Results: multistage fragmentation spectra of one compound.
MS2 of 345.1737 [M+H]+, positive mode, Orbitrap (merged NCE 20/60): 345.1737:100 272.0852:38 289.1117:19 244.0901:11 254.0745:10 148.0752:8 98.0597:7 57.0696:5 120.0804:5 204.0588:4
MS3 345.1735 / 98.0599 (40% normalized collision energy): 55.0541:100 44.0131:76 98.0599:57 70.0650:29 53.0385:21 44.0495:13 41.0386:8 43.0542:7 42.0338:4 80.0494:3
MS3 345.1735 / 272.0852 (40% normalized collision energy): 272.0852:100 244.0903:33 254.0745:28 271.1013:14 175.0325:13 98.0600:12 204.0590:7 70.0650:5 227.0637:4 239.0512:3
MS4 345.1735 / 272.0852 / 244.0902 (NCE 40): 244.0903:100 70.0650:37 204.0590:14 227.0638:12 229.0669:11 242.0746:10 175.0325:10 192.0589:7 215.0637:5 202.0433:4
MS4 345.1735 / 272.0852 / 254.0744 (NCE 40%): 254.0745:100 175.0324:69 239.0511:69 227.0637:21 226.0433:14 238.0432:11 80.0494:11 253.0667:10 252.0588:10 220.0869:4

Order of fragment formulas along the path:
C18H25N4OS+, minus C13H17N3S gives C5H8NO+
C18H25N4OS+, minus C4H11N gives C14H14N3OS+, minus CO gives C13H14N3S+
C18H25N4OS+, minus C4H11N gives C14H14N3OS+, minus H2O gives C14H12N3S+
What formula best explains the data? C18H24N4OS. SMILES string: CC(C)(C)NC(=O)C1CCN(c2ncnc3sc4c(c23)CCC4)C1.
